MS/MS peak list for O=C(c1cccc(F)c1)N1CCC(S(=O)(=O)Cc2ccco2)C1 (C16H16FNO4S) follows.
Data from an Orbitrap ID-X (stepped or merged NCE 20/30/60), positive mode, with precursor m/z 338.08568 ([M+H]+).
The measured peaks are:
53.03833 116 (C4H5+) | 68.04910 24 (C4H6N+) | 81.03309 999 (C5H5O+) | 123.02365 61 (C7H4FO+) | 338.08539 37 (C16H17FNO4S+)
